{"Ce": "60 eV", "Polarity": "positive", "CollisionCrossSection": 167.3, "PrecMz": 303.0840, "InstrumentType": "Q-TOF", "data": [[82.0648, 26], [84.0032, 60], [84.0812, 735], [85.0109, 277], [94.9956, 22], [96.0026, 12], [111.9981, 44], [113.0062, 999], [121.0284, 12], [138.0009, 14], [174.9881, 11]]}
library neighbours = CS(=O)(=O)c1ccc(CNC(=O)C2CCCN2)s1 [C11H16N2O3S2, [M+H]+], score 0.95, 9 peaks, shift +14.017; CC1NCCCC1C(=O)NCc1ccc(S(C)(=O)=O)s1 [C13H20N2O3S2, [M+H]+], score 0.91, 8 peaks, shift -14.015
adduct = [M+H]+
candidate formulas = C12H15F5OS (+1.1 ppm), C12H18N2O3S2 (+2.8 ppm), C8H18N2O8S (-5.5 ppm); 57 CHNOPSFCl formulas within 10 ppm
formula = C12H18N2O3S2
precursor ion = C12H19N2O3S2+
diagnostic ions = 84.0812 = tetrahydropyridinium (piperidine type)
smiles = CS(=O)(=O)c1ccc(CNC(=O)C2CCCNC2)s1
